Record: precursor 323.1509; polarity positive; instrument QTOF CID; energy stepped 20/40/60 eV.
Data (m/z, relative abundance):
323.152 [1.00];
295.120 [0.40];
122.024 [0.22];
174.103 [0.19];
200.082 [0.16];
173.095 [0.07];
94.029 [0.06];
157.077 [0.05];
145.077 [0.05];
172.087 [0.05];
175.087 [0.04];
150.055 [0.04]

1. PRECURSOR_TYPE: [M+H]+
2. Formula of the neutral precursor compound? C18H18N4O2
3. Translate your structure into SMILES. CCOc1ccc(C(=O)Nc2cccc(-c3nccn3C)c2)cn1
